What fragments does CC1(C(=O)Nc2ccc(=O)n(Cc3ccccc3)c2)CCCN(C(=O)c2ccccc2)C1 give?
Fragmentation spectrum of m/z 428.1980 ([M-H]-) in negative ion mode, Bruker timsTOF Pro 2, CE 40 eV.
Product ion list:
>30%: m/z 135.0199
5-30%: m/z 146.0613; 337.1433; 428.1994
<5%: m/z 108.0328; 121.0287; 202.1232; 216.1025
